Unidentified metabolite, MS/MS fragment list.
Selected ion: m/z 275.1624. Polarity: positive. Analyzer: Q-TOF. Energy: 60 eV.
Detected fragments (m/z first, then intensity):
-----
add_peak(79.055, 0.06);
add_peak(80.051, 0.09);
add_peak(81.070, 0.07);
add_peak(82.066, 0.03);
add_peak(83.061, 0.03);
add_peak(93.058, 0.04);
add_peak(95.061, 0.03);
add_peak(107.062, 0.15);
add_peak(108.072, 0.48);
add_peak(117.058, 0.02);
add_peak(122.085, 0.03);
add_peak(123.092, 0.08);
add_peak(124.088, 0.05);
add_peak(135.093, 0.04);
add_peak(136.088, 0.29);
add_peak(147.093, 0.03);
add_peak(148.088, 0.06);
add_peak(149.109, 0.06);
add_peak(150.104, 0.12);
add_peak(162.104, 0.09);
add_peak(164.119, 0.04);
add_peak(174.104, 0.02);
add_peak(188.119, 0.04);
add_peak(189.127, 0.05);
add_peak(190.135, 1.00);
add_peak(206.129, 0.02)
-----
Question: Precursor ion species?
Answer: [M+H]+
Question: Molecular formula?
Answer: C13H18N6O
Question: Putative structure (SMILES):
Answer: n1ccn(CC2(O)CCN(c3cc(C)nc(C)n3)C2)n1
